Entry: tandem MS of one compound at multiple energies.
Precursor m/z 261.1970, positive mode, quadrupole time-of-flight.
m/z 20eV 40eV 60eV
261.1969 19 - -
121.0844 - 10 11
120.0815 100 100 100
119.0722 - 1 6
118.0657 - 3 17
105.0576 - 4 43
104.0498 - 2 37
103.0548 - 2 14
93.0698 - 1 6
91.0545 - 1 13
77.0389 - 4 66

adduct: [M+H]+
fragments: 120.0815 C8H10N+, 118.0657 C8H8N+, 105.0576 C7H7N+, 104.0498 C7H6N+, 103.0548 C8H7+, 91.0545 C7H7+, 77.0389 C6H5+
formula: C16H24N2O
smiles: c1(N(C)CC(=O)NC2CCCCCC2)ccccc1
